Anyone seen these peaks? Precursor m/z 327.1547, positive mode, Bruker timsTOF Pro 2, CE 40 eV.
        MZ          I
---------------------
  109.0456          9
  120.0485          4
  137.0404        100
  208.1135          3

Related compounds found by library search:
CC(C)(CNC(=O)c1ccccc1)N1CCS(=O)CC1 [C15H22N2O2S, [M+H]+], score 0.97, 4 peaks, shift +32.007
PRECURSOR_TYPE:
[M+H]+
Monoisotopic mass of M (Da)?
326.1464
Determine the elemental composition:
C16H23FN2O2S
Any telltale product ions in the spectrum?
109.0456 = fluorobenzyl
Detected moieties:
amide, tertiary amine, benzene ring, aryl fluoride
Compound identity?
3-fluoro-4-methyl-N-[2-methyl-2-(1-oxo-1lambda4-thiomorpholin-4-yl)propyl]benzamide
Structural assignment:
Cc1ccc(C(=O)NCC(C)(C)N2CCS(=O)CC2)cc1F
